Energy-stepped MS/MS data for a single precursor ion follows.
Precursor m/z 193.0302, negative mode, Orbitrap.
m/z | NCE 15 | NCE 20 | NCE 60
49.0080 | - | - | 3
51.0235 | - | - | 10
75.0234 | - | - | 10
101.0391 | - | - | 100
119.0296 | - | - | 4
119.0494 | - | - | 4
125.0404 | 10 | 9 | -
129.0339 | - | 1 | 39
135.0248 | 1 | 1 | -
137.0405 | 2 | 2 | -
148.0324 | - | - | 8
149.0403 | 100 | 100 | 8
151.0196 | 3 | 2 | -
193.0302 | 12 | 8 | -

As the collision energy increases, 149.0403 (C9H6FO-) gives way to 101.0391 (C8H5-) as the dominant ion.
Precursor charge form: [M-H]-. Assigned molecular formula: C10H7FO3. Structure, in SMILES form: O=C(O)Cc1coc2cc(F)ccc12.
